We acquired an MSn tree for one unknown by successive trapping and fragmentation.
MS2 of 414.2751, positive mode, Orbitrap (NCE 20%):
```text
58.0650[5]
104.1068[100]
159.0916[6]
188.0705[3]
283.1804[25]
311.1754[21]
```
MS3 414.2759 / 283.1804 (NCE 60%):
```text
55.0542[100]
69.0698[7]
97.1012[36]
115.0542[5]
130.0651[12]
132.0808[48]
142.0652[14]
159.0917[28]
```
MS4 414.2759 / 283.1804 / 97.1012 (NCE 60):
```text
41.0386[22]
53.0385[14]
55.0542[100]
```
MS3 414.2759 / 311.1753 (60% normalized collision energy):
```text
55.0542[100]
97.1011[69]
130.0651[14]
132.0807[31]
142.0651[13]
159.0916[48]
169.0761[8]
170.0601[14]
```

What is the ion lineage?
C24H36N3O3+, minus C6H13NO2 gives C18H23N2O+, minus C11H10N2O gives C7H13+
C24H36N3O3+, minus C5H13NO gives C19H23N2O2+
State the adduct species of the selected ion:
[M+H]+
Formula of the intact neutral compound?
C24H35N3O3
Assign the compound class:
Organic acids and derivatives > Carboxylic acids and derivatives > Amino acids, peptides, and analogues
Tentative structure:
N(CCCOCC)C(=O)C(Cc1c[nH]c2ccccc12)NC(=O)C1CCC(C)CC1
Chemical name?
N-(3-ETHOXYPROPYL)-3-(1H-INDOL-3-YL)-2-[(4-METHYLCYCLOHEXYL)FORMAMIDO]PROPANAMIDE
